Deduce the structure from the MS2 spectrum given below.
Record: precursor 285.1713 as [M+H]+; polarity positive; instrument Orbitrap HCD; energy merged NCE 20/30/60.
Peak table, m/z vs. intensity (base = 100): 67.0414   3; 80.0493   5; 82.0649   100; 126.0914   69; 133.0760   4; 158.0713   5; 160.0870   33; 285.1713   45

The [M+H]+ assignment implies a neutral mass of 285.1713 - 1.0073 = 284.1640 Da.
Within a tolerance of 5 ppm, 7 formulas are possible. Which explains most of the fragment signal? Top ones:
C16H20N4O +1.1 ppm, 100%
C13H21FN4O2 -2.9 ppm, 83%
C8H24N6O3S +3.4 ppm, 2%
C14H25N2O2P -4.7 ppm, 83%
The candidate C16H20N4O wins on explained fragment intensity; error +1.1 ppm, RDBE 9.
Consistent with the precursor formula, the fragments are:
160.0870 C9H10N3+, loss of C7H11NO
158.0713 C9H8N3+, loss of C7H13NO
126.0914 C7H12NO+, loss of C9H9N3
82.0649 C5H8N+, loss of C11H13N3O
80.0493 C5H6N+, loss of C11H15N3O
The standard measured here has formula C16H20N4O and structure O=C(CCC1CCNC1)Nc1ccc(-n2cccn2)cc1.
